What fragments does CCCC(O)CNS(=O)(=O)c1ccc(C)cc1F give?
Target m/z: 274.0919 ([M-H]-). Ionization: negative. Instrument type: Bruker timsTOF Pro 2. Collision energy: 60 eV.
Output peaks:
Large (30-100%): 77.966 [NO2S-], 89.041, 109.046 [C7H6F-] | Medium (5-30%): 63.963 [O2S-], 107.051, 109.050, 124.055 | Small (0-5%): 104.052, 120.045, 122.036, 168.012 [C7H6NO2S-]
CCS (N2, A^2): 163.7
